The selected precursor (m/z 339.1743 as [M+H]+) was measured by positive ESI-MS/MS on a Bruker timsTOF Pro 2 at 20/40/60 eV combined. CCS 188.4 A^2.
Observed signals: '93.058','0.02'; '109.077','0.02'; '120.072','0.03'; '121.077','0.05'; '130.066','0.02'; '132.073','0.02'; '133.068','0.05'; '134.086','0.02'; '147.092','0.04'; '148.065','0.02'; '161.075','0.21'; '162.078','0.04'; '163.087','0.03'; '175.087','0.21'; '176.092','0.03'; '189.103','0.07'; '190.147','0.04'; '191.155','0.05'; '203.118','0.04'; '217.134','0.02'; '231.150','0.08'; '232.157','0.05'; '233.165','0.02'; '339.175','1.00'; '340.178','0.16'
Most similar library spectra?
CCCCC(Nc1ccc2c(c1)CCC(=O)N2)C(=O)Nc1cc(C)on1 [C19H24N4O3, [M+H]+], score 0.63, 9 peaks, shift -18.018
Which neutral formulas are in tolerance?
C17H26N2O3S (+1.8 ppm), C15H28F2N2S2 (+2.4 ppm), C15H28FO5P (+3.5 ppm), C20H22F4 (+3.7 ppm), C12H24F2N6OS (-8.9 ppm); 43 CHNOPSFCl formulas within 10 ppm
Candidate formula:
C17H26N2O3S
Give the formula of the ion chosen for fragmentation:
C17H27N2O3S+
Structural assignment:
C1CCCCN(c2cccc(NC(=O)CS(=O)(=O)CCC)c2)C1
Title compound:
N-[3-(azepan-1-yl)phenyl]-2-(propane-1-sulfonyl)acetamide
